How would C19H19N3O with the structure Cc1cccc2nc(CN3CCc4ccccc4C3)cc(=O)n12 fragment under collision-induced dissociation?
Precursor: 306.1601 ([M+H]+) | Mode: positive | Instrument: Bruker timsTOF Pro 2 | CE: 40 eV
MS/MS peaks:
strong (>30%): 145.077 [C9H9N2+] 173.072 [C10H9N2O+]
medium (5-30%): 92.050 109.076 147.092 [C9H11N2+] 170.097 175.085 198.092
weak (<5%): 115.055 [C9H7+] 117.070 [C9H9+] 119.061 [C7H7N2+] 171.079
Collision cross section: 174.2
